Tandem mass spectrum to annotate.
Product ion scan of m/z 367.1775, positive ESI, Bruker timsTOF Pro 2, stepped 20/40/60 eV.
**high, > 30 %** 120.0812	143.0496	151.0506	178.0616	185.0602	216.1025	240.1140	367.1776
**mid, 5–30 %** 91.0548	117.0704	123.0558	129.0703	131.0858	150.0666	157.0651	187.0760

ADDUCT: [M+H]+
FORMULA: C20H22N4O3
RDBE: 12
NAME: 1-methyl-5-{4-oxo-3H,4H,5H,6H,7H,8H-pyrido[4,3-d]pyrimidine-6-carbonyl}-6-phenylpiperidin-2-one
SMILES: c1(=O)[nH]cnc2c1CN(C(=O)C1CCC(=O)N(C)C1c1ccccc1)CC2
